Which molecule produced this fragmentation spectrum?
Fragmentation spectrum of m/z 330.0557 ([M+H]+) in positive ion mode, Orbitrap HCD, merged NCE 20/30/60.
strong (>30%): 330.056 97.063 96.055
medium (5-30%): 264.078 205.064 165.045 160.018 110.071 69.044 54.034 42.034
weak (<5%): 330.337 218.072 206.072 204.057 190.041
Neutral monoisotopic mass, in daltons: 329.0482. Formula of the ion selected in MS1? C12H13FN3O5S+. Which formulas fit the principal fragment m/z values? 160.018 C4H6N3O2S+, 97.063 C4H7N3+, 96.055 C4H6N3+, 69.044 C3H5N2+. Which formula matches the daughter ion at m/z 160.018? C4H6N3O2S+. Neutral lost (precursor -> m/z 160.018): C8H7FO3. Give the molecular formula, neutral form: C12H12FN3O5S. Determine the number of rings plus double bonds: 8. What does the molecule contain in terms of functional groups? carboxylic acid, sulfonamide, benzene ring, pyrazole, aryl fluoride. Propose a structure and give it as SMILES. Cn1ccc(NS(=O)(=O)c2ccc(OCC(=O)O)c(F)c2)n1.
